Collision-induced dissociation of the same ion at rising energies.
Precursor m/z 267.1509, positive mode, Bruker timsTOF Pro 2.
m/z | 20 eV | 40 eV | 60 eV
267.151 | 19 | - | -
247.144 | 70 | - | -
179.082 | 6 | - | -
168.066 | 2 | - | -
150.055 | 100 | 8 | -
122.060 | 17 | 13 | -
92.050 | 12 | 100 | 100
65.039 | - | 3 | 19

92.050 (C6H6N+) becomes the base peak at high energy, while 150.055 (C8H8NO2+) holds that role at low energy.
Question: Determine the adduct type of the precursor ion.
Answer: [M+H]+
Question: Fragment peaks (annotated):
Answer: 247.144 C14H19N2O2+, 150.055 C8H8NO2+, 122.060 C7H8NO+, 92.050 C6H6N+
Question: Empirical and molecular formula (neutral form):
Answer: C14H19FN2O2
Question: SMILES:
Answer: COc1cc(C)cnc1C(=O)N1CCCC(C)(F)C1
